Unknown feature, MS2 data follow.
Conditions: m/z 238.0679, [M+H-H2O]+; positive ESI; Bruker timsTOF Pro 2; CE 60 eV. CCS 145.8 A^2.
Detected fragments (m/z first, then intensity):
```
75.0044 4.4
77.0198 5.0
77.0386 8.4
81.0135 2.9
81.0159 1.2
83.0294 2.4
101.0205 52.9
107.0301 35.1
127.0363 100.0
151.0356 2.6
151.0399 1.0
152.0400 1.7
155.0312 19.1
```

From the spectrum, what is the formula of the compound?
C12H11F2NO3
Compound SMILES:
Cc1cc(F)c(C(=O)NC2(C(=O)O)CC2)cc1F
